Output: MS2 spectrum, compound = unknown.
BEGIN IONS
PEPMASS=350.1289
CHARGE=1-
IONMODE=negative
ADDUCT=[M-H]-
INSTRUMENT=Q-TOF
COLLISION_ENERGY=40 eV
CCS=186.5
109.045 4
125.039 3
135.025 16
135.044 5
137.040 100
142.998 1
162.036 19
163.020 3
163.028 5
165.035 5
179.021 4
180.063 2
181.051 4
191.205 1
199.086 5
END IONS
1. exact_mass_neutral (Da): 351.1383
2. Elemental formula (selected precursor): C20H17FN3O2-
3. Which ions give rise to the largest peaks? 199.086 C12H11N2O-, 162.036 C9H5FNO-, 135.025 C8H4FO-, 109.045 C7H6F-
4. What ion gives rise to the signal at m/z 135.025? C8H4FO-
5. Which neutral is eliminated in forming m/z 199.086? C8H6FNO
6. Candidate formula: C20H18FN3O2
7. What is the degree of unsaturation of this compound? 13
8. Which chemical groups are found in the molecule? amide, benzene ring, pyrazole, aryl fluoride
9. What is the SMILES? O=C(NCc1cnn(Cc2ccccc2)c1)C1Cc2cc(F)ccc2O1
